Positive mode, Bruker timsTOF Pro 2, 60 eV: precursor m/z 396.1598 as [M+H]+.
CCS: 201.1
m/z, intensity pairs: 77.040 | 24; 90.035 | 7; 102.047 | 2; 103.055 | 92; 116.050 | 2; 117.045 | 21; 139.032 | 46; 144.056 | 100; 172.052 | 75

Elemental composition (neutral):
C21H22ClN5O
Present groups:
amide, tertiary amine, benzene ring, piperazine, aryl chloride
In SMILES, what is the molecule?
CC(c1ccccc1Cl)N1CCN(C(=O)c2ccc(-c3ncn[nH]3)cc2)CC1
What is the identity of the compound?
1-[1-(2-chlorophenyl)ethyl]-4-[4-(1H-1,2,4-triazol-5-yl)benzoyl]piperazine
